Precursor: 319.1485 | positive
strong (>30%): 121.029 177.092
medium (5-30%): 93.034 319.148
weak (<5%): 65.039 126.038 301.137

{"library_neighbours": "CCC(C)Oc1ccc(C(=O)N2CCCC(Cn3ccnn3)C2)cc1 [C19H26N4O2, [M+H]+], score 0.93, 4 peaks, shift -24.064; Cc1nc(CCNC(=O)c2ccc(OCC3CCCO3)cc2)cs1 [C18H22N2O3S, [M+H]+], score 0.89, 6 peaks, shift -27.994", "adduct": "[M+H]+", "candidate_formulas": "C17H22N2O2S (+3.2 ppm), C10H22F3N4O2P (-6.4 ppm), C12H22F4N2OS (+7.3 ppm), C19H23ClO2 (+8.1 ppm), C14H18N6O3 (-8.8 ppm); 47 CHNOPSFCl formulas within 10 ppm", "formula": "C17H22N2O2S", "groups": "amide; benzene ring; thiazole", "smiles": "Cc1nc(CCNC(=O)c2ccc(OCC(C)C)cc2)cs1", "instrument": "Bruker timsTOF Pro 2", "collision_energy": "20/40/60 eV combined", "ccs": "184.8"}
